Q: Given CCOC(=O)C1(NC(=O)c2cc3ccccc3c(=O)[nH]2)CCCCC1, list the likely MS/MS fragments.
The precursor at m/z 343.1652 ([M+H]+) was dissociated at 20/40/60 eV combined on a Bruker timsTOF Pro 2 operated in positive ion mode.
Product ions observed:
**tall (30-100%)** 144.0453; 269.1291; 172.0402
**medium (5-30%)** 89.0391; 252.1029; 297.1234; 343.1658; 117.0345
**short (0-5%)** 81.0702
Ion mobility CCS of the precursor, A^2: 181.7
